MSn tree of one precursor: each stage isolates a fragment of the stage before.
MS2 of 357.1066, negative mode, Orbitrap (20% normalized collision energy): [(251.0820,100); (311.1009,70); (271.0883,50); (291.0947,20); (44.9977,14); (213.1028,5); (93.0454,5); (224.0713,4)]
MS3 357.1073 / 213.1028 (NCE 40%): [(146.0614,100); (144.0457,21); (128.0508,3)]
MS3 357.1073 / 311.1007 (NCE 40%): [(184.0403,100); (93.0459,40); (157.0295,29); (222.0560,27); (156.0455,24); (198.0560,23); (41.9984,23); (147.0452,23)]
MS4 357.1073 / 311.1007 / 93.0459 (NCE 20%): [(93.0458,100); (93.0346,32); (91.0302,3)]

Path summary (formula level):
C16H16F3N2O4-, minus C3H3F3O3 gives C13H13N2O-
C16H16F3N2O4-, minus CH2O2 gives C15H14F3N2O2-, minus C10H9F3O2 gives C5H5N2-
1. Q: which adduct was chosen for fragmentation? [M+HCOO]-
2. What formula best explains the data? C15H15F3N2O2
3. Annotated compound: rac-(2R,3R)-N-(3-cyanopropyl)-2-(trifluoromethyl)-3,4-dihydro-2H-1-benzopyran-3-carboxamide
4. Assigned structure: N#CCCCNC(=O)C1Cc2ccccc2OC1C(F)(F)F
